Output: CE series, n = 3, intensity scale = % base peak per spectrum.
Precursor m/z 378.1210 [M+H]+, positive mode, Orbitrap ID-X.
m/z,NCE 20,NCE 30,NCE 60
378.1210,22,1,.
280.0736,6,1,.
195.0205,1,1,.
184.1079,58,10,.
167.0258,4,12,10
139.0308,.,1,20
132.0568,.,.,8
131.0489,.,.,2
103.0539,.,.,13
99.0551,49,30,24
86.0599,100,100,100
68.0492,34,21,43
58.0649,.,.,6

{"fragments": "184.1079 C8H14N3O2+, 167.0258 C9H8ClO+, 139.0308 C8H8Cl+, 103.0539 C8H7+, 99.0551 C4H7N2O+, 86.0599 C4H8NO+, 68.0492 C4H6N+", "formula": "C18H20ClN3O4", "smiles": "CCc1nnc(C2CC(O)CN2C(=O)C2COc3ccc(Cl)cc3C2)o1"}
